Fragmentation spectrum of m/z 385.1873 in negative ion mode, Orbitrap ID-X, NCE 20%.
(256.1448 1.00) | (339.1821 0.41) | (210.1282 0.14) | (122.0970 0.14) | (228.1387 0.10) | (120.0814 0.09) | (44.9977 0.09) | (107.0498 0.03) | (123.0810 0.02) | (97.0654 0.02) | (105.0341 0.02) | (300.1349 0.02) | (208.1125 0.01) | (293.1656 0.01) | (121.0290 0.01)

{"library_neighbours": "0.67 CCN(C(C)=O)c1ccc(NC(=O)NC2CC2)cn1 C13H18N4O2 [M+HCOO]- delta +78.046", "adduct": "[M+HCOO]-", "formula": "C19H24N4O2", "precursor_ion": "C20H25N4O4-", "neutral_losses": "CH2O2 (formic acid from the adduct) to 339.1821", "smiles": "O=C(NC1CC1)C(c1ccccc1)n1cc(C2(O)CCCCC2)nn1"}
